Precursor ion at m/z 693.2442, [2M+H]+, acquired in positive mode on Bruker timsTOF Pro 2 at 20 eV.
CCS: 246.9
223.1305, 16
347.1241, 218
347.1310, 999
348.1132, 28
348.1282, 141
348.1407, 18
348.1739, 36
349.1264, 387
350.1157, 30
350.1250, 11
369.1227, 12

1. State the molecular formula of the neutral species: C17H19ClN4O2
